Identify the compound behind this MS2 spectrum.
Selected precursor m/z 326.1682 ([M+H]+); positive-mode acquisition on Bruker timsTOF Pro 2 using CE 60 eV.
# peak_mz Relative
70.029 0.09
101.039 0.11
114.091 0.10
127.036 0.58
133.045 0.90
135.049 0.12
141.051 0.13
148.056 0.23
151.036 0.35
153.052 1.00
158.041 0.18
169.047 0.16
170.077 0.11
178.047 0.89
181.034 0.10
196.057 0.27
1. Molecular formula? C16H21F2N3O2
2. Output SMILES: CCCNC(=O)CCNC(=O)N1CCc2c(F)ccc(F)c2C1
3. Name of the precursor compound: 3-[(5,8-difluoro-1,2,3,4-tetrahydroisoquinoline-2-carbonyl)amino]-N-propylpropanamide
